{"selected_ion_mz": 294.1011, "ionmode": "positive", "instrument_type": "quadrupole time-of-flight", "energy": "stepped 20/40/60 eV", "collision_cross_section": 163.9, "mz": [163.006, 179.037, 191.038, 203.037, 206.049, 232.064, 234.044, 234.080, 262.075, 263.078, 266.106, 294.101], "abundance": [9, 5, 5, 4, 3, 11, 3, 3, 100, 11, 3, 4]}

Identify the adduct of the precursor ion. [M+H]+
Determine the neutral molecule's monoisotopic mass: 293.0931
Candidate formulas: C10H17FN3O4P (-0.8 ppm), C14H16ClN3O2 (+2.5 ppm), C12H12FN5O3 (+4.8 ppm); 38 CHNOPSFCl formulas within 10 ppm
Molecular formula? C14H16ClN3O2
Precursor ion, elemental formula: C14H17ClN3O2+
Peak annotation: 262.075 C13H13ClN3O+; 232.064 C12H11ClN3+; 191.038 C10H8ClN2+; 179.037 C9H8ClN2+; 163.006 C8H4ClN2+
Propose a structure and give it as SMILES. COCCN1CCN(c2cc(Cl)ccc2C#N)CC1=O
